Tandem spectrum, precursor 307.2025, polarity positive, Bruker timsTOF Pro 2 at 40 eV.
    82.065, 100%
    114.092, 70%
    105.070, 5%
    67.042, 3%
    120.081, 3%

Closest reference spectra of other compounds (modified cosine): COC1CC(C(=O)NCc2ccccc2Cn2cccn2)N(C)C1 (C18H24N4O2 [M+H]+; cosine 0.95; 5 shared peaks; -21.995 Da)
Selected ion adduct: [M+H]+
Enter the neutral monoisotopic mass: 306.1943
Top-ranked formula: C17H26N2O3
Which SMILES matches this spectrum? CCOCc1ccccc1CNC(=O)C1CC(OC)CN1C
Best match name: (2S,4S)-N-{[2-(ethoxymethyl)phenyl]methyl}-4-methoxy-1-methylpyrrolidine-2-carboxamide
